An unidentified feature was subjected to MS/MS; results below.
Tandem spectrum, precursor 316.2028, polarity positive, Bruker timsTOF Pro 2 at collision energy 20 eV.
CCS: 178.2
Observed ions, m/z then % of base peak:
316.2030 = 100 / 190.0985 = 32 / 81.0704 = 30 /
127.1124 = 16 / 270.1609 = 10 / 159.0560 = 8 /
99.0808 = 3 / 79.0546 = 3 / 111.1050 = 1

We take [M+H]+, so the intact neutral weighs 316.2028 - 1.0073 = 315.1955 Da.
Taking C18H25N3O2 from the 18 candidates at 10 ppm (+2.7 ppm error, RDBE 8).
Top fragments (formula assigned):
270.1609 C16H20N3O+, loss of ethanol (C2H6O)
190.0985 C10H12N3O+, loss of C8H14O
159.0560 C9H7N2O+, loss of C9H19NO
127.1124 C8H15O+, loss of C10H11N3O
81.0704 C6H9+, loss of C12H17N3O2
Hit: 2-{[(3-ethoxy-2,2-dimethylcyclobutyl)(methyl)amino]methyl}-4H-pyrido[1,2-a]pyrimidin-4-one, C18H25N3O2, CCOC1CC(N(C)Cc2cc(=O)n3ccccc3n2)C1(C)C
